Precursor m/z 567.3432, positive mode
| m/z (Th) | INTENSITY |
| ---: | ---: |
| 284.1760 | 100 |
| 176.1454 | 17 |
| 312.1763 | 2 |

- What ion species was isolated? [2M+H]+
- Anyone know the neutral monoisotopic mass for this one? 283.1685
- Best-fit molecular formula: C17H21N3O
- Best-matching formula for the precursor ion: C34H43N6O2+
- Determine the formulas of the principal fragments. 284.1760 C17H22N3O+
- Report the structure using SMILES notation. c1n[nH]c(C)c1C(=O)N1CCC(c2ccccc2)C(C)C1
- Instrument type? Bruker timsTOF Pro 2
- Which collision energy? 60 eV
- CCS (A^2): 238.4
